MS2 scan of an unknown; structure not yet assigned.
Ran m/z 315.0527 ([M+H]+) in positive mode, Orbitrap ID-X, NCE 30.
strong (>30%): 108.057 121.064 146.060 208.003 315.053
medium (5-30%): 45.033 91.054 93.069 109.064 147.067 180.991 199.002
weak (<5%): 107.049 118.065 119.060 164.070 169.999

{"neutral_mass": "314.0449", "precursor_ion": "C12H10F3N4OS+", "fragments": "121.064 C8H9O+; 109.064 C7H9O+; 93.069 C7H9+; 91.054 C7H7+", "formula": "C12H9F3N4OS", "rdbe": "9", "groups": "benzene ring; trifluoromethyl", "smiles": "Cc1cccc(OCc2nn3c(C(F)(F)F)nnc3s2)c1"}
